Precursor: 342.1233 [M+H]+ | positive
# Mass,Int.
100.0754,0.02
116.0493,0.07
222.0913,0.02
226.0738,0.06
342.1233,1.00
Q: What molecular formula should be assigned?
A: C21H15N3O2
Q: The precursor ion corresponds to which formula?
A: C21H16N3O2+
Q: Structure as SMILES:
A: Cc1ccc2c(c1)N(Cc1ccc(C#N)cc1)C(=O)c1cccnc1O2
Q: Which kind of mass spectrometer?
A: Orbitrap ID-X
Q: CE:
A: NCE 20
